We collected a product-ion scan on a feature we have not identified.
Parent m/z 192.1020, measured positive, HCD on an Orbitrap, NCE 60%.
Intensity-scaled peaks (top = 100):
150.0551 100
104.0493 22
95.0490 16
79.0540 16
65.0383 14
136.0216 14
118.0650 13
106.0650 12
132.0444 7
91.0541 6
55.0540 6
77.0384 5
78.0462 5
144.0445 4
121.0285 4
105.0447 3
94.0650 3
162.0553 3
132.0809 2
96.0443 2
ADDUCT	[M+H]+
FORMULA	C11H13NO2
GROUPS	carboxylic acid, aniline nitrogen, benzene ring, pyrrolidine
SMILES	O=C(O)c1cccc(N2CCCC2)c1
